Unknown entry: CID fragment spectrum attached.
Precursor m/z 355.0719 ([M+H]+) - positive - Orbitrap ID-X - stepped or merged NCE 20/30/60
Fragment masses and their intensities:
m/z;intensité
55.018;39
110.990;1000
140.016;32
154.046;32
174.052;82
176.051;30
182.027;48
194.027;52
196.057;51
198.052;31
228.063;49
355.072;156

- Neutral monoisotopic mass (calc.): 354.0650
- Formula, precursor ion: C16H14F3N2O2S+
- Neutral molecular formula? C16H13F3N2O2S
- Substructure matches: amide, benzene ring, thiophene, trifluoromethyl
- Structure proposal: O=C(Nc1ccccc1C(F)(F)F)C1CN(C(=O)c2cccs2)C1
